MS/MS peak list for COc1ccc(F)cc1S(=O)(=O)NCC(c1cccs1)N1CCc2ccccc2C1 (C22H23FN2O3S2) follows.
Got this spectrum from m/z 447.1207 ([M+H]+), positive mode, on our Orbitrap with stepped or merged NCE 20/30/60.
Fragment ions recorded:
strong (>30%): 125.029 [C6H7NS+] 134.096 [C9H12N+]
medium (5-30%): 314.031 [C13H13FNO3S2+] 124.021 [C6H6NS+] 80.049 97.010 [C5H5S+] 97.044 [C6H6F+] 140.016 [C6H6NOS+] 447.120 [C22H24FN2O3S2+]
weak (<5%): 123.035 113.039 [C6H6FO+] 141.034
